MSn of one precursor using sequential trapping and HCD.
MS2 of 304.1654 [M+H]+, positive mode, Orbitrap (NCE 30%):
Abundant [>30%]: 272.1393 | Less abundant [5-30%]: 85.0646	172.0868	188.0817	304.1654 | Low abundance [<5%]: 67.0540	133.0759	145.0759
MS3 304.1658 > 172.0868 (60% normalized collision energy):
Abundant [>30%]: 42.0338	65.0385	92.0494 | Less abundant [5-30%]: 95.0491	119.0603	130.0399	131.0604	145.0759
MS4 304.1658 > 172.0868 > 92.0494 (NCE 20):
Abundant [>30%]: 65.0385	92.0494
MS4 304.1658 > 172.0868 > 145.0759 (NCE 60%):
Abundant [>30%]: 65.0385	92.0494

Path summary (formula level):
C16H22N3O3+ -(C6H12O3)-> C10H10N3+ -(C4H4N2)-> C6H6N+
C16H22N3O3+ -(C6H12O3)-> C10H10N3+ -(CHN)-> C9H9N2+
FORMULA: C16H21N3O3
SMILES: COCc1nc2ccccc2n1CC(=O)NCC1CCCO1
